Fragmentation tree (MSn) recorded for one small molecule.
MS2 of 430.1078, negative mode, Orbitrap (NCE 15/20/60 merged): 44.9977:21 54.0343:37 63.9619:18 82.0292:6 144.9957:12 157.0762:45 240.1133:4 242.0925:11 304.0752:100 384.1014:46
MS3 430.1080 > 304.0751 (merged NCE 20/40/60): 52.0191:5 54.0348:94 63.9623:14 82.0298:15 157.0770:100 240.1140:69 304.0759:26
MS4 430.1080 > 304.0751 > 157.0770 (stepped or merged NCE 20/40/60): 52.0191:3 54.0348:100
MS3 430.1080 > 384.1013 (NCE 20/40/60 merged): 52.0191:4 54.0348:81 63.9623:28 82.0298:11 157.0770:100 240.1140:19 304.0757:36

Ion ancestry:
C20H20N3O6S- -(C6H6O3)-> C14H14N3O3S- -(C4H5NO3S)-> C10H9N2-
C20H20N3O6S- -(CH2O2)-> C19H18N3O4S-
Adduct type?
[M+HCOO]-
Provide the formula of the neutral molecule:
C19H19N3O4S
What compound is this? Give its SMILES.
Cn1nc(-c2ccccc2)cc1C(=O)N1CC(S(=O)(=O)Cc2ccco2)C1
